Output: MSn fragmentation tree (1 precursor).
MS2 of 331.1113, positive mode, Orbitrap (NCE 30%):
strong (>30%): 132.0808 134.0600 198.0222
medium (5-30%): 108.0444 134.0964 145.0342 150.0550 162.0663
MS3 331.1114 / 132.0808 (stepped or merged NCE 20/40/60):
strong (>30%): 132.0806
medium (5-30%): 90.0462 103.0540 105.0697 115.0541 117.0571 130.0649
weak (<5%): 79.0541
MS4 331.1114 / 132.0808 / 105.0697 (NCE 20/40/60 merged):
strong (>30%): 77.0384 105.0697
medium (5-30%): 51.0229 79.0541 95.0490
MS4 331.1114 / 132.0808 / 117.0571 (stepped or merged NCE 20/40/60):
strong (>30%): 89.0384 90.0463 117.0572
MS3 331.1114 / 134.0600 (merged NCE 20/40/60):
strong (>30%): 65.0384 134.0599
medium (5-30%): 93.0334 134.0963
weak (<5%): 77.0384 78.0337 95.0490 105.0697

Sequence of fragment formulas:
C17H19N2O3S+, minus C8H9NO3S gives C9H10N+, minus CHN gives C8H9+
C17H19N2O3S+, minus C8H9NO3S gives C9H10N+, minus CH3 gives C8H7N+
C17H19N2O3S+, minus C9H11NO2S gives C8H8NO+
Question: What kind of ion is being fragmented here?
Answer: [M+H]+
Question: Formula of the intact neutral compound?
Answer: C17H18N2O3S
Question: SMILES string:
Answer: c1ccc2c(c1)CCN(S(=O)(=O)c1ccc(NC(C)=O)cc1)C2
